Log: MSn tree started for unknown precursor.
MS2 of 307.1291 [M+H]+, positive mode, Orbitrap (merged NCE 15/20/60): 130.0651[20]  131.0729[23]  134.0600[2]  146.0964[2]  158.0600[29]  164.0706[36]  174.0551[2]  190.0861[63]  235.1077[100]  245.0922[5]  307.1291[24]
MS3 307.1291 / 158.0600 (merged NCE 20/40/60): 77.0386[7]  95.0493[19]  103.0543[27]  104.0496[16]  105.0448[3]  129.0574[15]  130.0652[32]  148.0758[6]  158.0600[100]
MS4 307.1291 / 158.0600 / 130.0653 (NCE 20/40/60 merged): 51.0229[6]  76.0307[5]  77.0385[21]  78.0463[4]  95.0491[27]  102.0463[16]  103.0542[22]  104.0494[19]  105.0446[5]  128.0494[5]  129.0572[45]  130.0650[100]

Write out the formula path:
C15H19N2O5+, minus C5H11NO4 gives C10H8NO+, minus CO gives C9H8N+
FORMULA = C15H18N2O5
SMILES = COC(=O)c1ccc2c(c1)CCC(NC(=O)C(C)O)C(=O)N2
